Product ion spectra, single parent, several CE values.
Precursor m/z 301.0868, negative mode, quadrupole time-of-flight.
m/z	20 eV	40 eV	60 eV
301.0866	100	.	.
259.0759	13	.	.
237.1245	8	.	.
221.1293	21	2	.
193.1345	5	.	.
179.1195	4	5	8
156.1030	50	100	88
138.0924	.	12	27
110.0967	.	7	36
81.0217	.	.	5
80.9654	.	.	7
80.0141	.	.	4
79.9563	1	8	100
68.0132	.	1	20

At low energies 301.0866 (C12H17N2O5S-) dominates the spectrum; 79.9563 (O3S-) does so at high energies.
How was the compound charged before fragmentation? [M-H]-. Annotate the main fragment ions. 259.0759 C10H15N2O4S-, 156.1030 C8H14NO2-, 138.0924 C8H12NO-, 110.0967 C7H12N-, 79.9563 O3S-, 68.0132 C3H2NO-. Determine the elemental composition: C12H18N2O5S. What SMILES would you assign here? O=C(O)CCC1CCCCN1S(=O)(=O)Cc1ccon1.
